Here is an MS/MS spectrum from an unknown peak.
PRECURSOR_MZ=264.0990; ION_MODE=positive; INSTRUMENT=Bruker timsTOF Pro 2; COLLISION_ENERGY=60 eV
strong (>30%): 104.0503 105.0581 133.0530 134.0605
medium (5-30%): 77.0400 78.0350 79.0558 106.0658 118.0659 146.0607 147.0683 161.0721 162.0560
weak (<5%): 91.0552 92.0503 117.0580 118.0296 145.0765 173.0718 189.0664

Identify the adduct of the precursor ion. [M+H]+. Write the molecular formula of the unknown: C12H13N3O4. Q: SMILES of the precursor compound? Cc1ccc2oc(C(=O)NC(CO)C(N)=O)cc2n1. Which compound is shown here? (2S)-3-hydroxy-2-({5-methylfuro[3,2-b]pyridin-2-yl}formamido)propanamide.
